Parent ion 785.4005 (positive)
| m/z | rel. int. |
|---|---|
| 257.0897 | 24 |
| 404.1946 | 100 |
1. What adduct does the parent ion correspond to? [2M+Na]+
2. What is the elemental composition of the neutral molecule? C22H27N3O3
3. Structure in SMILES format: O(CC(=O)NCC)c1cccc(CNC(=O)N2CCC(c3ccccc3)C2)c1
4. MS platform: Bruker timsTOF Pro 2
5. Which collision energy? 60 eV
6. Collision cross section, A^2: 277.6
